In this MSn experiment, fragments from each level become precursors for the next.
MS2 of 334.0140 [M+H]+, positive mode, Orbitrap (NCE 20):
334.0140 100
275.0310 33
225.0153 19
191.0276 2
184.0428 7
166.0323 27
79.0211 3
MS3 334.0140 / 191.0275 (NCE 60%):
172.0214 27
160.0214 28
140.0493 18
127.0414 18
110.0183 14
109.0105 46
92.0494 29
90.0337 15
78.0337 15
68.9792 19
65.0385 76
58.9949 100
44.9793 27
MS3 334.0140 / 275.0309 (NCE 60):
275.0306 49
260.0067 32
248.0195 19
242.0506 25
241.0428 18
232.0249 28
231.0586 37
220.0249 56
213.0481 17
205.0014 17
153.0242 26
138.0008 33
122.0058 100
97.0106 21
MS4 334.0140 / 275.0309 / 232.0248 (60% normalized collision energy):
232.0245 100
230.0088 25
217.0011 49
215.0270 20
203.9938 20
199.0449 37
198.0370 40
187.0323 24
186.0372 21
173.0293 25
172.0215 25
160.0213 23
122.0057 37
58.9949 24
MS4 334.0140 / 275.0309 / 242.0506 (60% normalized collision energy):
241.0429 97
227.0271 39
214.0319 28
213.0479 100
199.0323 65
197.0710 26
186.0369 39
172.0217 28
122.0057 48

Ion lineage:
C14H12N3OS3+, minus CHNS gives C13H11N2OS2+, minus CHNO gives C12H10NS2+
C14H12N3OS3+, minus CHNS gives C13H11N2OS2+, minus HS gives C13H10N2OS+
FORMULA	C14H11N3OS3
NAME	7,8-dimethyl-2-(2-thienyl)-3H,9H-thieno[2',3':4,5]pyrimido[2,1-b][1,3,4]thiadiazin-9-one
SMILES	Cc1sc2nc3n(c(=O)c2c1C)N=C(c1cccs1)CS3
